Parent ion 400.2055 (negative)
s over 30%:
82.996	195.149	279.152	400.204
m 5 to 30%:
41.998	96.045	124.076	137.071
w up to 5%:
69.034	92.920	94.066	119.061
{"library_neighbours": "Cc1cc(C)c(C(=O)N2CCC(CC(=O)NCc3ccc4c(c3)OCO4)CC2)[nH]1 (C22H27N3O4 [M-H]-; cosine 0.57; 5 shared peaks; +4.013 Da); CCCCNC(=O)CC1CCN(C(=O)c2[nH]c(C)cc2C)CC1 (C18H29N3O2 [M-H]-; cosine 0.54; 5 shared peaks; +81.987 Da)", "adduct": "[M-H]-", "neutral_mass": "401.2137", "candidate_formulas": "C15H34ClFN5O2P (+1.3 ppm), C12H29F2N9O2S (-1.3 ppm), C13H31N5O9 (+1.5 ppm), C22H31N3O2S (-2.3 ppm), C14H30ClF2N7O2 (+2.5 ppm); 39 CHNOPSFCl formulas within 5 ppm", "formula": "C22H31N3O2S", "class": "Organoheterocyclic compounds > Piperidines > N-acylpiperidines", "smiles": "Cc1cc(C)c(C(=O)N2CCC(CC(=O)NC(c3cccs3)C(C)C)CC2)[nH]1", "name": "2-[1-(3,5-DIMETHYL-1H-PYRROLE-2-CARBONYL)PIPERIDIN-4-YL]-N-[2-METHYL-1-(THIOPHEN-2-YL)PROPYL]ACETAMIDE", "instrument": "Orbitrap ID-X, MSn scans merged into one pseudo-MS2", "collision_energy": "merged NCE 20/40/45/60"}
